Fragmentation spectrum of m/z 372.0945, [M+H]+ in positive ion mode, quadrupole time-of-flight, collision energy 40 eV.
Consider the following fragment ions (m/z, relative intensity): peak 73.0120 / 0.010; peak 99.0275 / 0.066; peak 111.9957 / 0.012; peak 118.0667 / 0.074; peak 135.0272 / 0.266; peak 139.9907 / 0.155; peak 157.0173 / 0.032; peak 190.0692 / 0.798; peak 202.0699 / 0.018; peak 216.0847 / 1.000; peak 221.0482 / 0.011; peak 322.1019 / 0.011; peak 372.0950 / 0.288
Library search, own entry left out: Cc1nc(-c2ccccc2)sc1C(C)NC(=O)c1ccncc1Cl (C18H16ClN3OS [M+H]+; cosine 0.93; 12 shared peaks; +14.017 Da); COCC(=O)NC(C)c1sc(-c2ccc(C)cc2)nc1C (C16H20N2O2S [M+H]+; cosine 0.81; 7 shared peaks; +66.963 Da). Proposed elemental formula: C19H18ClN3OS. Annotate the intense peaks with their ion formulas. 216.0847 C13H14NS+; 190.0692 C11H12NS+; 157.0173 C6H6ClN2O+. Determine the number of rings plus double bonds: 12. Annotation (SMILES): Cc1ccc(-c2nc(C)c(C(C)NC(=O)c3ccncc3Cl)s2)cc1. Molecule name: 3-chloro-N-{1-[4-methyl-2-(4-methylphenyl)-1,3-thiazol-5-yl]ethyl}pyridine-4-carboxamide.
